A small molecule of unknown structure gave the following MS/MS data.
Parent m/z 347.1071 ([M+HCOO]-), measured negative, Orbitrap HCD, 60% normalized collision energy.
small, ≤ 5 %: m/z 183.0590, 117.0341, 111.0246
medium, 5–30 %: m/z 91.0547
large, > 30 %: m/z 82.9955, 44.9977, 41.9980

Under [M+HCOO]-, neutral M equals 347.1071 - 44.9982 = 302.1089 Da.
Of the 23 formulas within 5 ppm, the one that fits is C16H18N2O2S (0.0 ppm, RDBE 9).
Can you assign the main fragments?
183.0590 C8H11N2OS-, loss of C9H8O3
91.0547 C7H7-, loss of C10H12N2O4S
82.9955 C4H3S-, loss of C13H16N2O4
41.9980 CNO-, loss of C16H19NO3S; cyanate
All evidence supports C16H18N2O2S with the connectivity O=C(Cc1ccccc1)NCCCNC(=O)c1cccs1.
